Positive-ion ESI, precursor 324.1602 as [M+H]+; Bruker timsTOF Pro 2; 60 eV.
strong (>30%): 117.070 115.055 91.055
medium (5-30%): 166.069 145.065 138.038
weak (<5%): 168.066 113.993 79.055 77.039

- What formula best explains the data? C20H21NO3
- Assign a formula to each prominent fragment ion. 117.070 C9H9+; 115.055 C9H7+; 91.055 C7H7+
- List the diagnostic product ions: 91.055 = benzyl/tropylium
- Which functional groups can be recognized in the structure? carboxylic acid; amide; benzene ring
- Please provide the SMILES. c1ccc(C(=O)NCC(C)(C(=O)O)c2ccccc2)c2c1CCC2
